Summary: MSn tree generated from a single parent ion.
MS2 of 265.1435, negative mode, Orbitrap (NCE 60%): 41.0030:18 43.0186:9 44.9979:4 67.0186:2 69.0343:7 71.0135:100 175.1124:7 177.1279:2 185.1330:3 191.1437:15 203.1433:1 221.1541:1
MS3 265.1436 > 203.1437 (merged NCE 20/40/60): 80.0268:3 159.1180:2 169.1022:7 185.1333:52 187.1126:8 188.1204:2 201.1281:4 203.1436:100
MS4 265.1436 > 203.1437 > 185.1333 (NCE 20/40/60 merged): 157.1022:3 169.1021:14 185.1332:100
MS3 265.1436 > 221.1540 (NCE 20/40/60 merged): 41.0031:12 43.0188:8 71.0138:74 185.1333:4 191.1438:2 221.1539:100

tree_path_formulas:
C15H21O4- -(CH2O3)-> C14H19O- -(H2O)-> C14H17-
C15H21O4- -(CO2)-> C14H21O2-
ADDUCT: [M-H]-
FORMULA: C15H22O4
SMILES: CC1(C)CCCC2(C)C1CC=C1C(=O)OC(O)C12O
NAME: 1,9b-dihydroxy-6,6,9a-trimethyl-1,5,5a,7,8,9-hexahydrobenzo[e][2]benzofuran-3-one
REPORTED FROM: Warburgia ugandensis
